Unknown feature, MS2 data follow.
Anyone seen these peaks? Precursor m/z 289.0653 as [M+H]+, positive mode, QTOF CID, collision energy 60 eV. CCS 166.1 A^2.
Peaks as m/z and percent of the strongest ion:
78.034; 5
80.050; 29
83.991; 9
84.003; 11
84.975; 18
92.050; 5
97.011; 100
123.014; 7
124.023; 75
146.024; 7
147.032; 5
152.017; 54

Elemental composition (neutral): C14H12N2O3S
Suggested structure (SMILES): O=C(Nc1ccc2c(c1)OCO2)c1csc(C2CC2)n1
Compound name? N-(1,3-dioxaindan-5-yl)-2-cyclopropyl-1,3-thiazole-4-carboxamide
